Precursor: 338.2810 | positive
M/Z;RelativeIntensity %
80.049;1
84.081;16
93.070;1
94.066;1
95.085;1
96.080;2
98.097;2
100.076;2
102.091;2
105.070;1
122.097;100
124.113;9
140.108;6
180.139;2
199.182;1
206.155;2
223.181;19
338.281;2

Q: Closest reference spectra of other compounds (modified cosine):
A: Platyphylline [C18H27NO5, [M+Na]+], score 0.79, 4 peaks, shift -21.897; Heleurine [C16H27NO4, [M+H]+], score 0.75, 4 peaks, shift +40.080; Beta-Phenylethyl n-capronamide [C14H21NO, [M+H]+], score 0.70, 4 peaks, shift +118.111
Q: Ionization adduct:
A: [M+H]+
Q: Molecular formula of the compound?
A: C19H35N3O2
Q: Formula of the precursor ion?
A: C19H36N3O2+
Q: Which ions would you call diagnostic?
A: 84.081 = tetrahydropyridinium (piperidine type)
Q: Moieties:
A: amide, secondary amine, tertiary amine, piperidine, morpholine, pyrrolidine
Q: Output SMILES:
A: CC1CN(CC2CCCN2C(=O)CCC2CCNCC2)CC(C)O1
Q: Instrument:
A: Bruker timsTOF Pro 2
Q: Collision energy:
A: 40 eV
Q: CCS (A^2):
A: 186.9
